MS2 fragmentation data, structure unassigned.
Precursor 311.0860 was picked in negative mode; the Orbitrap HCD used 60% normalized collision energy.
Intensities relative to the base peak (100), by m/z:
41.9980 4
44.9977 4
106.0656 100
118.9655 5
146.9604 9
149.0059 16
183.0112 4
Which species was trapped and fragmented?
[M-H]-
Anyone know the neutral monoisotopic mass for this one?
312.0932
Parent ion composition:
C17H15N2O2S-
Peak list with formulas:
149.0059 C8H5OS-, 106.0656 C7H8N-, 41.9980 CNO-
Deduce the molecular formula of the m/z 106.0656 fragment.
C7H8N-
Neutral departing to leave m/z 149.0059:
C9H10N2O
Do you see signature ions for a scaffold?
41.9980 = cyanate
Candidate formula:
C17H16N2O2S
Rings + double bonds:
11
Which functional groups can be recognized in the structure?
urea; benzene ring; furan; thiophene
Q: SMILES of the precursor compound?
Cc1ccccc1NC(=O)NCc1cc(-c2ccoc2)cs1
